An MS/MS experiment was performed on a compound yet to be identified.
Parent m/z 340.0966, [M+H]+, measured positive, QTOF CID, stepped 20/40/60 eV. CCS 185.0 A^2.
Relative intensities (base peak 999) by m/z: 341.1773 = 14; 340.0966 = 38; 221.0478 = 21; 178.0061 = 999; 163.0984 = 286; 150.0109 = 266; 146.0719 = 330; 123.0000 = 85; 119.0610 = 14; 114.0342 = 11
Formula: C17H14ClN5O. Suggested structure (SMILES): N#Cc1cccnc1NCCNC(=O)c1c[nH]c2cc(Cl)ccc12. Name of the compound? 6-chloro-N-{2-[(3-cyanopyridin-2-yl)amino]ethyl}-1H-indole-3-carboxamide.
